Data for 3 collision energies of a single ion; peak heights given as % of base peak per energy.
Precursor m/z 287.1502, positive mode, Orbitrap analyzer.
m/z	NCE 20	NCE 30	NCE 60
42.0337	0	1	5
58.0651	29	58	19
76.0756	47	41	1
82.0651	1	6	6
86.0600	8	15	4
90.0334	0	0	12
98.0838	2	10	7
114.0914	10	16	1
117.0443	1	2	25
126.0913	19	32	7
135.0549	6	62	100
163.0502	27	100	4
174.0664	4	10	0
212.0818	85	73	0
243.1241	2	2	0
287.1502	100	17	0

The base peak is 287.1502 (C15H19N4O2+) when the collision energy is low and 135.0549 (C7H7N2O+) when it is high.
1. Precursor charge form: [M+H]+
2. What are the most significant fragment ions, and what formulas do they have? 212.0818 C12H10N3O+, 135.0549 C7H7N2O+, 126.0913 C7H12NO+, 117.0443 C7H5N2+, 114.0914 C6H12NO+, 98.0838 C5H10N2+, 90.0334 C6H4N+, 86.0600 C4H8NO+
3. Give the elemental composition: C15H18N4O2
4. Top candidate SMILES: Cc1nc(C(=O)N2CC3OCCN(C)C3C2)ccc1C#N
